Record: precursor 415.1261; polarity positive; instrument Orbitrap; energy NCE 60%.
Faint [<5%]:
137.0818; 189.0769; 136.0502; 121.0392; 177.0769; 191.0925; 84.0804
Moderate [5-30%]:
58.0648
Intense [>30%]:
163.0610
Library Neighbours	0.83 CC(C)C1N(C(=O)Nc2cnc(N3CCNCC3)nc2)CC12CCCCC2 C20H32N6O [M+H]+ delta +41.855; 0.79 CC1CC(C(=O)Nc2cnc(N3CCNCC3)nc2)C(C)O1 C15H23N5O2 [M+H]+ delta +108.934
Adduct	[M+H]+
Formula	C17H18ClF3N6O
Fragments	163.0610 C7H7N4O+; 137.0818 C6H9N4+; 58.0648 C3H8N+
Smiles	O=C(Nc1cnc(N2CCN(C)CC2)nc1)Nc1ccc(Cl)c(C(F)(F)F)c1
